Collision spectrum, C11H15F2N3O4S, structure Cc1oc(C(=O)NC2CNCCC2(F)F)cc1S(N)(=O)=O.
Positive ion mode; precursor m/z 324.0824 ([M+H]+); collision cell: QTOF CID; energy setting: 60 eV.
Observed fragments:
mz,intensity,formula
123.0080,100,
188.0018,57,C6H6NO4S+
170.9751,50,C6H3O4S+
79.0179,31,C5H3O+
120.0624,28,C5H8F2N+
68.9973,12,
100.0562,10,C5H7FN+
107.0140,8,
Ion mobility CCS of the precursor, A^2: 175.8
